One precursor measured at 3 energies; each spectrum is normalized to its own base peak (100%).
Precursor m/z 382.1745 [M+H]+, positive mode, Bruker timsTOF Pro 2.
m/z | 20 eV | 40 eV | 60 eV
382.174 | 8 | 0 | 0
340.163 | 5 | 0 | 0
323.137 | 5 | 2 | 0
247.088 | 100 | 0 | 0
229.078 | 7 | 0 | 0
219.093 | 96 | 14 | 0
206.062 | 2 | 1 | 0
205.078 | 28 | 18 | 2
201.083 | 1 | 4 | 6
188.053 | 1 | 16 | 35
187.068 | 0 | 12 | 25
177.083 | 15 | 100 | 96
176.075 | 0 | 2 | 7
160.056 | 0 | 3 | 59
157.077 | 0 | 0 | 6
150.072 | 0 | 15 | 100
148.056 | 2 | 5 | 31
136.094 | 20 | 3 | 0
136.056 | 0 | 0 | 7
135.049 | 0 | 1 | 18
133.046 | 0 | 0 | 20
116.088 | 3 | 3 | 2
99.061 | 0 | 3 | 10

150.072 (C6H10F2NO+) becomes the base peak at high energy, while 247.088 (C13H12FN2O2+) holds that role at low energy.
1. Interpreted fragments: 247.088 C13H12FN2O2+, 219.093 C12H12FN2O+, 205.078 C11H10FN2O+, 188.053 C8H8F2NO2+, 187.068 C8H9F2N2O+, 177.083 C7H11F2N2O+, 160.056 C7H8F2NO+, 150.072 C6H10F2NO+
2. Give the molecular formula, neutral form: C19H22F3N3O2
3. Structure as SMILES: CC(=O)NC(Cc1c[nH]c2cc(F)ccc12)C(=O)NC1CCC(F)(F)CC1
4. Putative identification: N-(4,4-difluorocyclohexyl)-2-acetamido-3-(6-fluoro-1H-indol-3-yl)propanamide
